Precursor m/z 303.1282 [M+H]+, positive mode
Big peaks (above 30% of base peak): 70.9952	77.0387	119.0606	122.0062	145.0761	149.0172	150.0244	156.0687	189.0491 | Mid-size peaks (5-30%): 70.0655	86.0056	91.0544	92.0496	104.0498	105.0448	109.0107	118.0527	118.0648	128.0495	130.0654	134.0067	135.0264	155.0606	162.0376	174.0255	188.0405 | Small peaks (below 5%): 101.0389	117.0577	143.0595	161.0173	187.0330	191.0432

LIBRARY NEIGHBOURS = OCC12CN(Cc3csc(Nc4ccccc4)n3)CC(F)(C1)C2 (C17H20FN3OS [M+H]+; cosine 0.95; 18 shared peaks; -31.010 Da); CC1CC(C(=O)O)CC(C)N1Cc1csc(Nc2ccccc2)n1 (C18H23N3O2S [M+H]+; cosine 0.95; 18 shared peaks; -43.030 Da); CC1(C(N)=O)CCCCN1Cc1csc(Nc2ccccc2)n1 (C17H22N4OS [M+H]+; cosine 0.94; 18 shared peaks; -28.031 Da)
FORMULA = C15H18N4OS
FRAGMENTS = 189.0491 C10H9N2S+; 150.0244 C7H6N2S+; 149.0172 C7H5N2S+; 122.0062 C6H4NS+; 77.0387 C6H5+
RDBE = 9
GROUPS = amide, tertiary amine, aniline nitrogen, benzene ring, pyrrolidine, thiazole
SMILES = NC(=O)C1CCCN1Cc1csc(Nc2ccccc2)n1
INSTRUMENT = Bruker timsTOF Pro 2
COLLISION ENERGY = 60 eV
CCS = 169.7
